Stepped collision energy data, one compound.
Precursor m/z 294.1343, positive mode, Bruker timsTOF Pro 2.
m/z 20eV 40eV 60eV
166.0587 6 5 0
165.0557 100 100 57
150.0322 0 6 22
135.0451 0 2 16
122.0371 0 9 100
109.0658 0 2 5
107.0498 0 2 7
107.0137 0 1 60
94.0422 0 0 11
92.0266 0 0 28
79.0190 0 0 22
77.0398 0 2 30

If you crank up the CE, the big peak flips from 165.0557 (C9H9O3+) to 122.0371 (C7H6O2+).
Q: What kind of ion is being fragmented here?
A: [M+H]+
Q: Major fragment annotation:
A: 165.0557 C9H9O3+; 135.0451 C8H7O2+; 122.0371 C7H6O2+; 94.0422 C6H6O+; 92.0266 C6H4O+; 79.0190 C5H3O+; 77.0398 C6H5+
Q: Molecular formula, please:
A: C15H19NO5
Q: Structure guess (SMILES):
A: COc1ccc(C(=O)N2CCCCC2C(=O)O)c(OC)c1
